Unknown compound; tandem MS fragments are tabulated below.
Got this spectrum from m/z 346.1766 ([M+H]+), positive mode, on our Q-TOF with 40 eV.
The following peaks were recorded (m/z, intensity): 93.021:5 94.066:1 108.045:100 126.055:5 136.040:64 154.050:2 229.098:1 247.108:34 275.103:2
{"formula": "C18H23N3O4", "smiles": "COc1cccc(C(=O)N2C(C(=O)N3CCCC3)CC3OCCC32)n1", "name": "rac-2-[(3aR,5R,6aR)-5-(pyrrolidine-1-carbonyl)-hexahydro-2H-furo[3,2-b]pyrrole-4-carbonyl]-6-methoxypyridine"}
